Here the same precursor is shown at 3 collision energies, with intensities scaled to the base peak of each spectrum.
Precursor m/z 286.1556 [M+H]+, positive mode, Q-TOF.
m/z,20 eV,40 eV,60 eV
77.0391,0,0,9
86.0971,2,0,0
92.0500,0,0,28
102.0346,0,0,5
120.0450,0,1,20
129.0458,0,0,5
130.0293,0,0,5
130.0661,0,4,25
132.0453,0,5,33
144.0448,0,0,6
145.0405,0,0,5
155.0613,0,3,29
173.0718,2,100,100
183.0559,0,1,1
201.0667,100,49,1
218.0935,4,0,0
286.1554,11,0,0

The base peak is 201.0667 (C11H9N2O2+) when the collision energy is low and 173.0718 (C10H9N2O+) when it is high.
Formula: C16H19N3O2
Smiles: CC(NC(=O)CCc1nc2ccccc2c(=O)[nH]1)C1CC1
